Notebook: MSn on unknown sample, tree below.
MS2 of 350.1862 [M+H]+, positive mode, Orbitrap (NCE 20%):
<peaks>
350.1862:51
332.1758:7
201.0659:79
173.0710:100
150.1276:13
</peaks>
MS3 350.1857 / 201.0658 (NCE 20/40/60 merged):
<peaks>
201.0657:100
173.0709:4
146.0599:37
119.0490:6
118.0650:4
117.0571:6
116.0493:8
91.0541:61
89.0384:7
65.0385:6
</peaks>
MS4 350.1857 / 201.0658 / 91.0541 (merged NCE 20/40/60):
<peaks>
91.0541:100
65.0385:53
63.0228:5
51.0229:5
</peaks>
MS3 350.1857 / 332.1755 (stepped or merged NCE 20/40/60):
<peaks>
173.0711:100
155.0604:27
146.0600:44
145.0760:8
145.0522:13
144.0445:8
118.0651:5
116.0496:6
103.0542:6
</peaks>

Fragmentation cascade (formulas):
C21H24N3O2+, minus C10H15N gives C11H9N2O2+, minus C4H2N2O2 gives C7H7+
C21H24N3O2+, minus H2O gives C21H22N3O+
What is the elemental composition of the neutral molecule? C21H23N3O2
Name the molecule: N-(4-butylphenyl)-2-(3-methyl-4-oxo-3,4-dihydrophthalazin-1-yl)acetamide
Structure, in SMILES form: CCCCc1ccc(NC(=O)Cc2nn(C)c(=O)c3ccccc23)cc1
